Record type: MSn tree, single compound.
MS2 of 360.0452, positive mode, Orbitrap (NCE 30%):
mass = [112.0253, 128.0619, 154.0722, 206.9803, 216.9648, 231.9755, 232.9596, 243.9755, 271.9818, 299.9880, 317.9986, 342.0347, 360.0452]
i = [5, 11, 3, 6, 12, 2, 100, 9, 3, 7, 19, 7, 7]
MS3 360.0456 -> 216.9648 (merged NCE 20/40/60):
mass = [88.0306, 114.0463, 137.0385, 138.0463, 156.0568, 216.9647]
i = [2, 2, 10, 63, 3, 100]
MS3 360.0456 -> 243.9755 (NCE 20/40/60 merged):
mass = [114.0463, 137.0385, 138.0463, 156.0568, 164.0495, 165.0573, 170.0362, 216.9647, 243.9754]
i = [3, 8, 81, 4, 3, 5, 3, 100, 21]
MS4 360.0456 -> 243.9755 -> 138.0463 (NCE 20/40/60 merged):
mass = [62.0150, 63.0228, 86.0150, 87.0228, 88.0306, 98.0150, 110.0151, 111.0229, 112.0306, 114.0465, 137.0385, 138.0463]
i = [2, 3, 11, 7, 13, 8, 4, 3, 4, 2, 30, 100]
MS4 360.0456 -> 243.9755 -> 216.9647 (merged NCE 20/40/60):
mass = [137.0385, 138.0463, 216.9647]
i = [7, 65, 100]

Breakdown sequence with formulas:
C15H15BrN5O+ -(C4H9N5O)-> C11H6Br+
- Adduct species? [M+H]+
- Neutral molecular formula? C15H14BrN5O
- Proposed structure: CCCn1nnc(NC(=O)c2cccc3c(Br)cccc23)n1
